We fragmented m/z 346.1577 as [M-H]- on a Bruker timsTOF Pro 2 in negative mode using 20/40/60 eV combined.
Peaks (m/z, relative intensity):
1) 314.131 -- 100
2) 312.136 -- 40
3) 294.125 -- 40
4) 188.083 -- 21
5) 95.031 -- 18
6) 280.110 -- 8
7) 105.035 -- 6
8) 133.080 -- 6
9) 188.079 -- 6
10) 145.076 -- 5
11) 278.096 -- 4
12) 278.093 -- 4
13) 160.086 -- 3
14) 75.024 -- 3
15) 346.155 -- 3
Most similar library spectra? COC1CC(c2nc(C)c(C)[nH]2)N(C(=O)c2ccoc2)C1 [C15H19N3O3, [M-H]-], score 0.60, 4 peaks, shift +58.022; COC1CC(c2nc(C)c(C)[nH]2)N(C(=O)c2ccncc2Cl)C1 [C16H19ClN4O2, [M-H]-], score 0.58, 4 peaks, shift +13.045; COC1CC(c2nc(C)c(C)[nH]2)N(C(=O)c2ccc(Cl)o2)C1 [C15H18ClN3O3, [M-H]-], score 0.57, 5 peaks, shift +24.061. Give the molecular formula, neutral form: C18H22FN3O3. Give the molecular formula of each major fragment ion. 314.131 C17H17FN3O2-; 312.136 C17H18N3O3-; 188.083 C10H10N3O-; 105.035 C7H5O-; 95.031 C6H4F-. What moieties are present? amide; methoxy; benzene ring; pyrrolidine; imidazole; aryl fluoride. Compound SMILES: COc1cccc(C(=O)N2CC(OC)CC2c2nc(C)c(C)[nH]2)c1F.
